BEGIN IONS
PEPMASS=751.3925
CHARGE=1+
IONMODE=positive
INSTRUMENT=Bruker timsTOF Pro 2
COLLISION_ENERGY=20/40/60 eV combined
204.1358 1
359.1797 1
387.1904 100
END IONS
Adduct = [2M+Na]+
Neutral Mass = 364.2012
Formula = C20H24N6O
Smiles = Cc1cccc(-n2nnc(C(=O)N3CCCC(c4cc(C)n[nH]4)C3)c2C)c1
